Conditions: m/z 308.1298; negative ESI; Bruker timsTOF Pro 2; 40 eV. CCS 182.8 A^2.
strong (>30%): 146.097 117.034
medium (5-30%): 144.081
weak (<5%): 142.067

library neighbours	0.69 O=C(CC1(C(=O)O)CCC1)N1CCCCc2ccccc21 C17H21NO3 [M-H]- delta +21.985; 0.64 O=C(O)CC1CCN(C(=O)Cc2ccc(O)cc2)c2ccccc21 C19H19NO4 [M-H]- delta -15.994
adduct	[M-H]-
candidate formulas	C12H19N7OS (-0.3 ppm), C19H19NO3 (+1.9 ppm), C11H24ClN5OS (-6.3 ppm), C14H17F2N5O (-9.8 ppm); 32 CHNOPSFCl formulas within 10 ppm
formula	C19H19NO3
fragments	146.097 C10H12N-; 144.081 C10H10N-; 117.034 C8H5O-
smiles	Cc1ccc2c(c1)N(C(=O)Cc1ccc(C(=O)O)cc1)CCC2
